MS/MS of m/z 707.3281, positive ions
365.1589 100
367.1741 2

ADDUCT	[2M+Na]+
FORMULA	C18H22N4O3
INSTRUMENT	Bruker timsTOF Pro 2
COLLISION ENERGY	40 eV
CCS	259.8
